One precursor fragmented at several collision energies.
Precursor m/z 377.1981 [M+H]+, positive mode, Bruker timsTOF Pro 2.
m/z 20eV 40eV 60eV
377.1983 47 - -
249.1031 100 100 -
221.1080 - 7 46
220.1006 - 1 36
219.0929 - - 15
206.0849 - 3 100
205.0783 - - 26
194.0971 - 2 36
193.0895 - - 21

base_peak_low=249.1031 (C16H13N2O+); base_peak_high=206.0849 (C14H10N2+)
Interpreted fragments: 249.1031 C16H13N2O+, 221.1080 C15H13N2+, 220.1006 C15H12N2+, 219.0929 C15H11N2+, 206.0849 C14H10N2+, 205.0783 C14H9N2+
Identify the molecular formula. C22H24N4O2
What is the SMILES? Cc1ccc(C)c(-n2cnc3cc(C(=O)N4CCNC(=O)CC4C)ccc32)c1
